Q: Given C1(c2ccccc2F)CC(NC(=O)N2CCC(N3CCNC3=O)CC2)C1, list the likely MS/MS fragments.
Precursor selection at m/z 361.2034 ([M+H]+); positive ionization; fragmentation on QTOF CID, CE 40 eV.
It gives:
{196.108, 100}
{170.129, 24}
{168.077, 62}
{153.103, 27}
{149.076, 7}
{125.071, 94}
{110.061, 4}
{109.045, 4}
{87.056, 63}
{84.081, 40}
{82.066, 4}
Ion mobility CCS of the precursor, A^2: 189.2
